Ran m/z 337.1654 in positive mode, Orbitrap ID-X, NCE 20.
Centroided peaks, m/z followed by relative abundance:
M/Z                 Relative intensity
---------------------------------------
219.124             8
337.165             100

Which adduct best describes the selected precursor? [M+H]+. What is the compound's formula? C19H20N4O2. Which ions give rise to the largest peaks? 219.124 C11H15N4O+. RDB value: 12. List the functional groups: amide; benzene ring; pyridine; piperazine. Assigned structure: O=C(Cc1ccccc1)N1CCN(c2nc3nc(C)ccc3o2)CC1.
